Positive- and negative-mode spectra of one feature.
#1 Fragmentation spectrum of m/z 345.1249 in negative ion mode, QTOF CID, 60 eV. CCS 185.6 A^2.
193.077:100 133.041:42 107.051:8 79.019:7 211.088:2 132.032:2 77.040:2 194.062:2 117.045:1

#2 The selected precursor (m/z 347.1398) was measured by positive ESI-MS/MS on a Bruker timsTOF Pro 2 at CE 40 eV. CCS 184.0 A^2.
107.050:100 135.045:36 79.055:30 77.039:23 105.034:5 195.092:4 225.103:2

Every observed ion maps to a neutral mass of 346.1322 from 345.1249 as [M-H]-, 346.1325 from 347.1398 as [M+H]+.
1. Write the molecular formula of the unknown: C21H18N2O3
2. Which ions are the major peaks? from the [M+H]+ precursor, 135.045 C8H7O2+; 107.050 C7H7O+; 105.034 C7H5O+; 79.055 C6H7+; 77.039 C6H5+
3. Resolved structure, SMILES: O=C(Nc1ccccc1NC(=O)c1ccoc1C1CC1)c1ccccc1
